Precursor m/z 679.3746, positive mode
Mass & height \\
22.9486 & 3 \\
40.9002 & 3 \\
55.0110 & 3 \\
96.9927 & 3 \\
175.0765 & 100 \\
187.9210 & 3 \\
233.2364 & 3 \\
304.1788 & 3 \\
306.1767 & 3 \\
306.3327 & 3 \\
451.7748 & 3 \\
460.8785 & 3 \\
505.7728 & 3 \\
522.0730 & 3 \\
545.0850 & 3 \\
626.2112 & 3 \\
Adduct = [2M+H]+
Formula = C21H25NO3
Smiles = CC(C)(C)c1ccc(O)c(NC(=O)c2cccc(C3CCOC3)c2)c1
Instrument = Bruker timsTOF Pro 2
Collision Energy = 60 eV
Ccs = 246.8
